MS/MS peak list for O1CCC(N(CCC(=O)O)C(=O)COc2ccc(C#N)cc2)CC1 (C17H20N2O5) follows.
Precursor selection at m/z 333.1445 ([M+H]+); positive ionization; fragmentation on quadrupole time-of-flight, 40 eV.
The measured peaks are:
mz: [67.054, 70.065, 83.049, 84.046, 85.065, 102.033, 102.056, 104.050, 112.039, 132.045, 161.073, 171.056, 177.067, 189.063, 189.069, 191.085]
int: [243, 23, 440, 32, 345, 160, 32, 85, 382, 999, 42, 35, 343, 48, 54, 32]
label: ["C5H7+", "C4H8N+", "C5H7O+", "C4H6NO+", "C5H9O+", "C7H4N+", "C4H8NO2+", "C7H6N+", "C5H6NO2+", "C8H6NO+", "C9H9N2O+", "C10H7N2O+", "C9H9N2O2+", null, null, null]
